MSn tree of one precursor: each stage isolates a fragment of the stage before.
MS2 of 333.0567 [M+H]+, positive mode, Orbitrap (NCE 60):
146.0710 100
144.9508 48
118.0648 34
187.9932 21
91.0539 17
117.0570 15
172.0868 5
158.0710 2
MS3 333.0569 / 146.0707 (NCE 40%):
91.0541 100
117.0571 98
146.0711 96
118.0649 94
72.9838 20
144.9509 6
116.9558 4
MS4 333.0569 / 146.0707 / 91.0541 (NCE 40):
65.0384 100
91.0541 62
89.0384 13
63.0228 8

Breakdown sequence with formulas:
C15H14ClN4OS+, minus C7H6ClNOS gives C8H8N3+, minus CHN3 gives C7H7+
- Formula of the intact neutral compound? C15H13ClN4OS
- Can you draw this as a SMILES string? Clc1ccc(C(=O)NCCn2ccc(-c3ccncc3)n2)s1
